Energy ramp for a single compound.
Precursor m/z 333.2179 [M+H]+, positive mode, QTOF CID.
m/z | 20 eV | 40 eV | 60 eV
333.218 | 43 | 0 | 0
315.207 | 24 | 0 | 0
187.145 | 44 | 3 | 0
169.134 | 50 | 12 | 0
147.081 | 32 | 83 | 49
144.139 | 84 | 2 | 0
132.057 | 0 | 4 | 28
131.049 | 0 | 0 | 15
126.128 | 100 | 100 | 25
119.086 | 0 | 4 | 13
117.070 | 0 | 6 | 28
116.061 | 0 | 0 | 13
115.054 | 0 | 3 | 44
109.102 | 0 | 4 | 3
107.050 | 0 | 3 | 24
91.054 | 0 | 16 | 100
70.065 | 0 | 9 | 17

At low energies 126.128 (C8H16N+) dominates the spectrum; 91.054 (C7H7+) does so at high energies.
fragments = 315.207 C19H27N2O2+; 187.145 C9H19N2O2+; 169.134 C9H17N2O+; 147.081 C10H11O+; 144.139 C8H18NO+; 132.057 C9H8O+; 131.049 C9H7O+; 126.128 C8H16N+
formula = C19H28N2O3
smiles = COc1cccc2c1CCC2NC(=O)N1CC(C)(C)OC(C)(C)C1
